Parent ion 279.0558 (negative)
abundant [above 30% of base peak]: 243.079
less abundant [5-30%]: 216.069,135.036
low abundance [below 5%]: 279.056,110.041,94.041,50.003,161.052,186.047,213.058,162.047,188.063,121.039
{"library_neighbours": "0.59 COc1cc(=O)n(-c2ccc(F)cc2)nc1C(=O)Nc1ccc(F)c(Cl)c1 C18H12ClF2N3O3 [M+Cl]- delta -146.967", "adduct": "[M+Cl]-", "neutral_mass": "244.0873", "candidate_formulas": "C7H18Cl2N4O (+2.6 ppm), C6H18ClN4O2P (+3.3 ppm), C11H9FN6 (-3.6 ppm); 12 CHNOPSFCl formulas within 5 ppm", "formula": "C11H9FN6", "precursor_ion": "C11H9ClFN6-", "fragments": "243.079 C11H8FN6-; 110.041 C6H5FN-", "neutral_losses": "ClH (hydrogen chloride) to 243.079", "groups": "aniline nitrogen; benzene ring; pyrazole; pyrimidine; aryl fluoride", "smiles": "Nc1ncnc2n[nH]c(Nc3ccc(F)cc3)c12", "instrument": "Orbitrap ID-X", "collision_energy": "NCE 15/20/60 merged"}
